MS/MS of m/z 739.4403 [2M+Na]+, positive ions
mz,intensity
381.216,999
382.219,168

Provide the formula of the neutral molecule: C21H30N2O3. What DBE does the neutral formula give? 8. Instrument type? Bruker timsTOF Pro 2. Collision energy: 40 eV. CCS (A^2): 285.2.
